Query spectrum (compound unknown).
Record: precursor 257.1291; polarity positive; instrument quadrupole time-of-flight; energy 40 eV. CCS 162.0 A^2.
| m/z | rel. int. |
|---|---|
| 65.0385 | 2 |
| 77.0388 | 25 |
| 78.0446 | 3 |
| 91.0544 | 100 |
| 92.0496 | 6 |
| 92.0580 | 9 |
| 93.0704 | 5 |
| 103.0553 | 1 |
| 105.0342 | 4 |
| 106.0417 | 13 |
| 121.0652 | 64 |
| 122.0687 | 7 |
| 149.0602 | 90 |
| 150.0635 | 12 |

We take [M+H]+, so the intact neutral weighs 257.1291 - 1.0073 = 256.1218 Da.
Note: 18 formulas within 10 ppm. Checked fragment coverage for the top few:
C12H17FN2O3 -1.9 ppm, 95%
C15H16N2O2 +2.5 ppm, 93%
C13H21O3P -3.9 ppm, 89%
Result: C15H16N2O2 (+2.5 ppm, RDBE 9). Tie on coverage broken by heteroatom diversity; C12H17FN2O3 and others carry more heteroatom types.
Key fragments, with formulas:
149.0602 C9H9O2+, loss of C6H8N2
121.0652 C8H9O+, loss of C7H8N2O
106.0417 C7H6O+, loss of C8H11N2O
91.0544 C7H7+, loss of C8H10N2O2
77.0388 C6H5+, loss of C9H12N2O2; phenyl
Annotated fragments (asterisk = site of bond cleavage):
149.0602 *C(=O)c1ccc(C)c(OC)c1
121.0652 *c1ccc(C)c(OC)c1
91.0544 *c1ccc(C)c(*)c1
We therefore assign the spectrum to COc1cc(C(=O)NCc2ccccn2)ccc1C, a compound of formula C15H16N2O2.
